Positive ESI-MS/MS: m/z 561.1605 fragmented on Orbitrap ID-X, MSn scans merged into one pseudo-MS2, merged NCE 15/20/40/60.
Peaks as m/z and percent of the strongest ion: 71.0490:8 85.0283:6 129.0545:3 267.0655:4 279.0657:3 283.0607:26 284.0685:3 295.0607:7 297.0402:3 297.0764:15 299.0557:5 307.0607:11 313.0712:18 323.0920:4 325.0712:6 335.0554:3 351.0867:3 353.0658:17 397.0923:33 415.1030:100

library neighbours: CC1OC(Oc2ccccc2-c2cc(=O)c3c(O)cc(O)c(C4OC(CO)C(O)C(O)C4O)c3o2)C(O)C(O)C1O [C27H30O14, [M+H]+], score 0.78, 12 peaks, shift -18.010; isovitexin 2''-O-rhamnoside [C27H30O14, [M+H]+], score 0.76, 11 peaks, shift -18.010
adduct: [M+H]+
formula: C27H28O13
fragments: 415.1030 C21H19O9+, 397.0923 C21H17O8+, 283.0607 C16H11O5+
